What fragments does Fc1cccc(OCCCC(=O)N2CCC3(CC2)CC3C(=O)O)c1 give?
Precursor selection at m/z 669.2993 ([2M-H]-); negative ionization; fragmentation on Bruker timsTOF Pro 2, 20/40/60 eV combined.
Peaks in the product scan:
masses = [334.1461, 154.0871, 111.0247, 222.1134]
heights = [1000, 120, 100, 55]
CCS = 255.8
